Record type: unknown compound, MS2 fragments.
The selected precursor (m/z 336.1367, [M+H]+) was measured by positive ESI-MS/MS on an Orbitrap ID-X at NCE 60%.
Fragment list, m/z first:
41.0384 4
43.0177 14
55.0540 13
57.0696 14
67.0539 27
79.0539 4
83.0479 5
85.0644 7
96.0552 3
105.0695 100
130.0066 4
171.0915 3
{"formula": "C16H21N3O3S", "smiles": "Cc1cccc(CS(=O)(=O)Nc2cnn(C3CCOCC3)c2)c1"}
